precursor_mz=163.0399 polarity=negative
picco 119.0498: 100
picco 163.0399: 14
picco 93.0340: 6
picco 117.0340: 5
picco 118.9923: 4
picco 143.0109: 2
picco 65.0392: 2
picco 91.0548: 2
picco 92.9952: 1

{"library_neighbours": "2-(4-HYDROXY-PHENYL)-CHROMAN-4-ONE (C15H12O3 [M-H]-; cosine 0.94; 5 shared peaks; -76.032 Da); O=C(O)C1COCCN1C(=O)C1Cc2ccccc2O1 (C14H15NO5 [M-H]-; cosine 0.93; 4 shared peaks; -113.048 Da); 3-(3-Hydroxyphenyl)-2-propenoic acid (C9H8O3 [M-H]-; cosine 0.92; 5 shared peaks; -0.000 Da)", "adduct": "[M-H]-", "formula": "C9H8O3", "smiles": "O=C(O)C1Cc2ccccc2O1", "instrument": "Orbitrap ID-X", "collision_energy": "stepped or merged NCE 20/30/60"}
